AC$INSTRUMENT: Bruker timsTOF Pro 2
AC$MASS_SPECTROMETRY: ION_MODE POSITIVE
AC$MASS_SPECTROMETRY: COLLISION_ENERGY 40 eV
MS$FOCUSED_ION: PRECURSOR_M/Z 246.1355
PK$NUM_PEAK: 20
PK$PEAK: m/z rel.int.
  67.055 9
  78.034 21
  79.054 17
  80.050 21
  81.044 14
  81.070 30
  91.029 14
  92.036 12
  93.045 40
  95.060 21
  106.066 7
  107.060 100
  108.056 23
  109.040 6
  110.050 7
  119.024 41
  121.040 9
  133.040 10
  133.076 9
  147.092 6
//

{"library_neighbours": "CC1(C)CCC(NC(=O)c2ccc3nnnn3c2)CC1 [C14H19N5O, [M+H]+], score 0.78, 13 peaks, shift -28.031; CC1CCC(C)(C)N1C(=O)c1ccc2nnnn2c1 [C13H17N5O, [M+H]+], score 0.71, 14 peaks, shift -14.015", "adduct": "[M+H]+", "neutral_mass": "245.1277", "candidate_formulas": "C12H15N5O (+2.3 ppm), C9H16FN5O2 (-2.4 ppm), C12H23NS2 (+4.2 ppm), C6H17F2N5O3 (-7.0 ppm); 8 CHNOPSFCl formulas within 10 ppm", "formula": "C12H15N5O", "precursor_ion": "C12H16N5O+", "fragments": "106.066 C7H8N+; 81.070 C6H9+; 80.050 C5H6N+; 79.054 C6H7+; 78.034 C5H4N+; 67.055 C5H7+", "rdbe": "8", "smiles": "C1CCCC(NC(=O)c2ccc3nnnn3c2)C1"}
